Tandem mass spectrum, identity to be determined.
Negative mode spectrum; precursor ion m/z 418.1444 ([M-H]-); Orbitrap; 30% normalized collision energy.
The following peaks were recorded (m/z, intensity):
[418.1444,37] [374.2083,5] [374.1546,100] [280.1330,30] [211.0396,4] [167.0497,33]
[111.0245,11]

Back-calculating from [M-H]-, 418.1444 + 1.0073 yields a neutral mass of 419.1517 Da.
formula_candidates=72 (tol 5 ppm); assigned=C25H22FNO4; error=-3.8 ppm; rdbe=15
Which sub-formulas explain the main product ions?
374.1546 C24H21FNO2-, loss of carbon dioxide (CO2)
280.1330 C18H18NO2-, loss of C7H3FO2
167.0497 C12H7O-, loss of C13H14FNO3
Likely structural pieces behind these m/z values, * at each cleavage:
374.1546 *c1ccc(CN(CC2CC2)C(=O)c2ccc(Oc3ccccc3F)cc2)cc1
167.0497 *c1ccc(Oc2ccccc2*)cc1
Candidate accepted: O=C(O)c1ccc(CN(CC2CC2)C(=O)c2ccc(Oc3ccccc3F)cc2)cc1, C25H22FNO4.
